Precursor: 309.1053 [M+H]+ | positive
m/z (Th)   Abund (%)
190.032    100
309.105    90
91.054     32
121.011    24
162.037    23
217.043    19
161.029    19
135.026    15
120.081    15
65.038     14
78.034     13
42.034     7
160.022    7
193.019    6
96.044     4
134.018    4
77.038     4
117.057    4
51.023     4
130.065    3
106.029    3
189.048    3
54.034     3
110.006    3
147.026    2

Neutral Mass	308.0983
Formula	C18H16N2OS
Fragments	217.043 C11H9N2OS+; 190.032 C10H8NOS+; 162.037 C9H8NS+; 161.029 C9H7NS+; 91.054 C7H7+
Neutral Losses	C7H8 (toluene) to 217.043
Name	N-BENZYL-N-METHYL-6-(THIOPHEN-2-YL)PYRIDINE-3-CARBOXAMIDE
Smiles	CN(Cc1ccccc1)C(=O)c1ccc(-c2cccs2)nc1
Instrument	Orbitrap ID-X, MSn scans merged into one pseudo-MS2
Collision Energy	NCE 20/40/45/60 merged
